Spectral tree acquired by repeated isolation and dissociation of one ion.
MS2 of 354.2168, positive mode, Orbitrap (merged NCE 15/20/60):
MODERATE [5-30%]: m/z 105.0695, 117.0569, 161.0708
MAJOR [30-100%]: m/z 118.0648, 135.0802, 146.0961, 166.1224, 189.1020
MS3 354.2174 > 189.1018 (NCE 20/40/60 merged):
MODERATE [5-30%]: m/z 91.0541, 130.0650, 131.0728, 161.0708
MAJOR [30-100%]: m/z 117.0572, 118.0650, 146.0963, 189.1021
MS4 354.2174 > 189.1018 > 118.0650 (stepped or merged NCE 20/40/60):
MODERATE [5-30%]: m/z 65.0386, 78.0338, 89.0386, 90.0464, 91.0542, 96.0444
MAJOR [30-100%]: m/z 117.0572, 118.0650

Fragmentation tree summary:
C21H28N3O2+ -(C10H15NO)-> C11H13N2O+ -(C3H5NO)-> C8H8N+
Adduct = [M+H]+
Formula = C21H27N3O2
Smiles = COc1ccc(C)cc1CN(C)C(=O)NCC1(c2ccccn2)CCC1
